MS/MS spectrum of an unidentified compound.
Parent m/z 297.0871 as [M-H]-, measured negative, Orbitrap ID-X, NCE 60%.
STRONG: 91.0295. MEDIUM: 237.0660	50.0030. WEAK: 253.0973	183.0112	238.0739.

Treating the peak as [M-H]- leaves a neutral of 297.0871 + 1.0073 = 298.0944 Da.
My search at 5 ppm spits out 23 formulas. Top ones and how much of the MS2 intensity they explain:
C10H15N6O3P +0.2 ppm, 98%
C11H15ClN6O2 -0.4 ppm, 98%
C16H14N2O4 -3.3 ppm, 98%
Tied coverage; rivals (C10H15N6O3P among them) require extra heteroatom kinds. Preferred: C16H14N2O4, -3.3 ppm, RDBE 11.
Proposed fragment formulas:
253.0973 C15H13N2O2-, loss of carbon dioxide (CO2)
237.0660 C14H9N2O2-, loss of C2H4O2
Substructure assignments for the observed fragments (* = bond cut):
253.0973 *c1cc2c(=O)c3cc(C(C)C)ccc3oc2nc1N
Identified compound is amlexanox; C16H14N2O4; c1cc(C(C)C)cc2c(=O)c3cc(C(=O)O)c(N)nc3oc12
Chemotaxonomic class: Organoheterocyclic compounds > Benzopyrans > 1-benzopyrans
